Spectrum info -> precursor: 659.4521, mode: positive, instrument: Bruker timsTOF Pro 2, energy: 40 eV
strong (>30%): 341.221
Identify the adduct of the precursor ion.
[2M+Na]+
So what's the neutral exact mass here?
318.2307
Neutral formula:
C19H30N2O2
Precursor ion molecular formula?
C38H60N4NaO4+
Exercise: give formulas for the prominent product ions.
341.221 C19H30N2NaO2+
